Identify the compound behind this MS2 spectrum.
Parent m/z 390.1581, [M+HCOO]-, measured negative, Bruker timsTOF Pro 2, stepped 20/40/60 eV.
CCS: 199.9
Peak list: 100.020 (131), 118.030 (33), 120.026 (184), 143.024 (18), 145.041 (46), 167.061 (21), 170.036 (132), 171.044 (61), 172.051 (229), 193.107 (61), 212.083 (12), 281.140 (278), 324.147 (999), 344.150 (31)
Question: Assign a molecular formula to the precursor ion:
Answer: C18H21FN5O4-
Question: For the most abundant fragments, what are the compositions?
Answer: 324.147 C17H18N5O2-, 281.140 C16H17N4O-, 172.051 C9H6N3O-
Question: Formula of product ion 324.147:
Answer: C17H18N5O2-
Question: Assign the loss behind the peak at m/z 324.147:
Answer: CH3FO2
Question: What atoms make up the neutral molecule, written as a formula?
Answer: C17H20FN5O2
Question: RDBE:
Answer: 10
Question: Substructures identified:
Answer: nitrile, urea, benzene ring, aryl fluoride
Question: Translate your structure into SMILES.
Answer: CC(C)c1noc(CCCNC(=O)NCc2ccc(C#N)cc2F)n1
